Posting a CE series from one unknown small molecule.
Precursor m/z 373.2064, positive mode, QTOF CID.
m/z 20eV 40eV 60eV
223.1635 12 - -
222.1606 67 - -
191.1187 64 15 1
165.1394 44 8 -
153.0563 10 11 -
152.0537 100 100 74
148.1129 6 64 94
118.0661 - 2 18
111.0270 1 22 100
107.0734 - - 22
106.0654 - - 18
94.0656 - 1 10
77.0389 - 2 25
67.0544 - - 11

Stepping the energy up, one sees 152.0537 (C8H10NS+) lose its lead to 111.0270 (C6H7S+).
So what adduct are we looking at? [M+H]+. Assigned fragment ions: 222.1606 C12H20N3O+; 191.1187 C11H15N2O+; 165.1394 C10H17N2+; 152.0537 C8H10NS+; 148.1129 C10H14N+; 111.0270 C6H7S+; 107.0734 C7H9N+; 106.0654 C7H8N+. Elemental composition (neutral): C20H28N4OS. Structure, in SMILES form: Cc1nc2c(s1)C(N(C)C(=O)NC(c1ncccc1C)C(C)C)CCC2. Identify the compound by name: 3-methyl-1-[2-methyl-1-(3-methylpyridin-2-yl)propyl]-3-(2-methyl-4,5,6,7-tetrahydro-1,3-benzothiazol-7-yl)urea.
